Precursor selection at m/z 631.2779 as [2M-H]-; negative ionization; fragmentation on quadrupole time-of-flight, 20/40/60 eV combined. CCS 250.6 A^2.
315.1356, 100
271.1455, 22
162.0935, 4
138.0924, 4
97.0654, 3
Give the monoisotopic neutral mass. 316.1423
Give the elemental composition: C17H20N2O4
What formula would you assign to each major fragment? 315.1356 C17H19N2O4-; 271.1455 C16H19N2O2-; 138.0924 C8H12NO-
Proposed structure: Cc1noc(C)c1CC(C)C(=O)NCc1cccc(C(=O)O)c1
